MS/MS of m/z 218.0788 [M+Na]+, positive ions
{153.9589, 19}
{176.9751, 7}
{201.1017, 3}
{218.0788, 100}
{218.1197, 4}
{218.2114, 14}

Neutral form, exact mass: 195.0895. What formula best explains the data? C10H13NO3. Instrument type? Orbitrap ID-X. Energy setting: NCE 20.
